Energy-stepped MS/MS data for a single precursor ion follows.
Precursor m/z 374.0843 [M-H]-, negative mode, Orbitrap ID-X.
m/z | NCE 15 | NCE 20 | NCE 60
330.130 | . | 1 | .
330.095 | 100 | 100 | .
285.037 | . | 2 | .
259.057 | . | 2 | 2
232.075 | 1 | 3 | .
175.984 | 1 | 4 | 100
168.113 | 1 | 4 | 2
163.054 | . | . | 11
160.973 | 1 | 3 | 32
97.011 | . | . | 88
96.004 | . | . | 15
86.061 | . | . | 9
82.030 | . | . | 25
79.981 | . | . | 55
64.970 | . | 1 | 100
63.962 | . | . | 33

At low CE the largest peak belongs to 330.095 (C13H20N3O3S2-); by high CE, 175.984 (C5H6NO2S2-) is largest.
What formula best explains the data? C14H21N3O5S2
Best-matching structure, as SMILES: CCNC(=O)CN1CCN(S(=O)(=O)c2cc(C(=O)O)sc2C)CC1
